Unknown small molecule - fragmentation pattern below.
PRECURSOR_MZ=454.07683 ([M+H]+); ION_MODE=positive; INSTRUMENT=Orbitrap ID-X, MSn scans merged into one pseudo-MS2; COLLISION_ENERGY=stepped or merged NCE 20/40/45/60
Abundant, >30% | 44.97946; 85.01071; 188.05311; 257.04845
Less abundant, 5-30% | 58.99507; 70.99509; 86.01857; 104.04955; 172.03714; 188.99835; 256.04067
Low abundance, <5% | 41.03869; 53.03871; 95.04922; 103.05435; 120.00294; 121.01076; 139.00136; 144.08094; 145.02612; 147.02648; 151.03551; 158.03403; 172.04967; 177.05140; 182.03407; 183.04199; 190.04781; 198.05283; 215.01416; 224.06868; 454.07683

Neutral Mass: 453.0680
Fragments: 44.97946 CHS+
Formula: C21H18F3NO3S2
Rdbe: 12
Smiles: Cc1cc(SCc2sc(-c3ccc(C(F)(F)F)cc3)nc2C)ccc1OCC(=O)O
